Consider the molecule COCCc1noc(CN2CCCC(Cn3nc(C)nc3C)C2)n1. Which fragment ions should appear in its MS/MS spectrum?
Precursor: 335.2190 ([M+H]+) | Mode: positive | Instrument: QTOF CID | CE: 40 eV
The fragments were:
Tall, over 30%:
110.0966 207.1610
Medium, 5 to 30%:
113.0712 164.1186 184.1081 238.1560
CCS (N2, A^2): 167.6
